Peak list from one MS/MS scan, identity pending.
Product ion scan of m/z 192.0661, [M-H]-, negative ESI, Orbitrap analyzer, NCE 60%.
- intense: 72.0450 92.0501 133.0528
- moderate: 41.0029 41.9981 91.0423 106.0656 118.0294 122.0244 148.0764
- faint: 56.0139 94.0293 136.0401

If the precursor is [M-H]-, then M = 192.0661 + 1.0073 = 193.0734 Da.
5 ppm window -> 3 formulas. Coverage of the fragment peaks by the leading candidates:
C8H13F2NS -1.6 ppm, 32%
C5H12ClN5O +1.8 ppm, 38%
C10H11NO3 -2.7 ppm, 100%
The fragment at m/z 92.0501 argues against C5H12ClN5O, since only C10H11NO3 gives a fit, namely C6H6N-.
Top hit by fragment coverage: C10H11NO3 [-2.7 ppm, RDBE 6]
Major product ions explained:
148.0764 C9H10NO-, loss of carbon dioxide (CO2)
133.0528 C8H7NO-, loss of C2H3O2
118.0294 C7H4NO-, loss of C3H6O2 (methyl acetate or propionic acid)
92.0501 C6H6N-, loss of C4H4O3
91.0423 C6H5N-, loss of C4H5O3
72.0450 C3H6NO-, loss of C7H4O2
41.9981 CNO-, loss of C9H10O2; cyanate
Each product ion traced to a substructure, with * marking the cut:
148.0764 *c1ccc(N(C)C(C)=O)cc1
72.0450 *N(C)C(C)=O
It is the C10H11NO3 compound drawn as CC(=O)N(C)c1ccc(C(=O)O)cc1.
